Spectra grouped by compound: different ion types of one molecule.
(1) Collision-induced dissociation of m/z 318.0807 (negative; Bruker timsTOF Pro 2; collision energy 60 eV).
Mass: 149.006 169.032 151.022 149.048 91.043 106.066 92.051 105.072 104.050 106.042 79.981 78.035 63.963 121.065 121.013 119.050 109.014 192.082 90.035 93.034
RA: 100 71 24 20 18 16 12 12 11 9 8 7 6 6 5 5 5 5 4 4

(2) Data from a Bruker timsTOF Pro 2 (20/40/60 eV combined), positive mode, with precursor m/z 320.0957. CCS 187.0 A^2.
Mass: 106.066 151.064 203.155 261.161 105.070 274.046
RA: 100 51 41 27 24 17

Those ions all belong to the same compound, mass 319.0880 from 318.0807 as [M-H]-, 319.0884 from 320.0957 as [M+H]+.
FORMULA	C16H17NO4S
FRAGMENTS	from the [M-H]- precursor, 169.032 C8H9O2S-; 151.022 C8H7OS-; 149.048 C8H7NO2-; 149.006 C8H5OS-; 91.043 C6H5N-
SMILES	c1cccc(S(=O)(=O)Nc2ccc(CC(=O)O)cc2)c1CC
